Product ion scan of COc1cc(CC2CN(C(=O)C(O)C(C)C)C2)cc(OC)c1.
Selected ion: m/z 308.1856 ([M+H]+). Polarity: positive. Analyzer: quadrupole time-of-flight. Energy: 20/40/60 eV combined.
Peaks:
<peaks>
(91.054,9%) <C7H7+>
(115.055,7%) <C9H7+>
(121.065,11%) <C8H9O+>
(133.065,9%) <C9H9O+>
(144.058,7%) <C10H8O+>
(145.065,12%) <C10H9O+>
(159.081,11%) <C11H11O+>
(160.089,18%) <C11H12O+>
(161.060,19%) <C10H9O2+>
(175.076,7%) <C11H11O2+>
(176.084,21%) <C11H12O2+>
(189.092,36%) <C12H13O2+>
(191.108,100%) <C12H15O2+>
(208.134,35%) <C12H18NO2+>
(234.114,11%) <C13H16NO3+>
(308.186,15%) <C17H26NO4+>
</peaks>
